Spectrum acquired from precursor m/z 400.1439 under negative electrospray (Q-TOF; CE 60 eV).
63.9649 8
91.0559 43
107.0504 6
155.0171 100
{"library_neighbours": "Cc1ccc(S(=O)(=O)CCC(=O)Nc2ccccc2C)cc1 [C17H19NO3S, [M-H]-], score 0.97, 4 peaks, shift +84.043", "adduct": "[M+HCOO]-", "formula": "C17H25NO5S", "precursor_ion": "C18H26NO7S-", "smiles": "Cc1ccc(S(=O)(=O)CCC(=O)NCC2(CO)CCOCC2)cc1"}
